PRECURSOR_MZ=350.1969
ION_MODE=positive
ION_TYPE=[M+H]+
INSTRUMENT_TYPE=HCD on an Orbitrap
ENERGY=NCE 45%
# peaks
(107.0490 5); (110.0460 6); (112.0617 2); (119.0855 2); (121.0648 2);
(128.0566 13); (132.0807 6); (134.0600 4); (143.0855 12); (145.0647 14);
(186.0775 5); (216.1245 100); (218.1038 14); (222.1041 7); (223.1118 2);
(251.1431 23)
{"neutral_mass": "349.1903", "precursor_ion": "C20H24N5O+", "fragments": "251.1431 C18H19O+, 218.1038 C10H12N5O+, 216.1245 C11H14N5+, 145.0647 C10H9O+, 143.0855 C11H11+", "formula": "C20H23N5O", "rdbe": "12", "groups": "methoxy, benzene ring", "name": "5-(4-ethylphenyl)-7-(2-methoxyphenyl)-4,5,6,7-tetrahydro[1,2,4]triazolo[1,5-a]pyrimidin-2-ylamine", "smiles": "CCc1ccc(C2CC(c3ccccc3OC)n3nc(N)nc3N2)cc1"}
